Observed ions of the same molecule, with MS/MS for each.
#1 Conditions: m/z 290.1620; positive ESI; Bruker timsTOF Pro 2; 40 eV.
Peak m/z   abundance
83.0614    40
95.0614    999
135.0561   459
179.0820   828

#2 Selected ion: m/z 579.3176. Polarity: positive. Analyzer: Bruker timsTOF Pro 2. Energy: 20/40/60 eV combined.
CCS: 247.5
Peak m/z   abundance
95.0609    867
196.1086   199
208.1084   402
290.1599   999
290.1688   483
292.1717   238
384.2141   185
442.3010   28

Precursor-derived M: 289.1547 from 290.1620 as [M+H]+, 289.1552 from 579.3176 as [2M+H]+.
FORMULA: C14H19N5O2
FRAGMENTS: from the [M+H]+ precursor, 179.0820 C9H11N2O2+; 135.0561 C7H7N2O+; 95.0614 C5H7N2+; 83.0614 C4H7N2+
SMILES: Cc1n[nH]cc1CNC(=O)c1n[nH]c2c1CC(C)OC2C
